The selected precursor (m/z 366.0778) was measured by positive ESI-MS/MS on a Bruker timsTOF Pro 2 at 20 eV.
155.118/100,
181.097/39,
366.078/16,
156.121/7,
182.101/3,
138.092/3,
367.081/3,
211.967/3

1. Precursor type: [M+H]+
2. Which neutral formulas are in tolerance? C17H17Cl2N3O2 (+2.0 ppm), C15H22Cl2NO3P (-2.5 ppm), C16H11N7O2S (+2.8 ppm); 129 CHNOPSFCl formulas within 10 ppm
3. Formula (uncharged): C17H17Cl2N3O2
4. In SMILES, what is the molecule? O=C(c1[nH]c2ccc(Cl)cc2c1Cl)N1CCC(N2CCCC2=O)C1
5. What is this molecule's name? 1'-(3,5-dichloro-1H-indole-2-carbonyl)-[1,3'-bipyrrolidin]-2-one
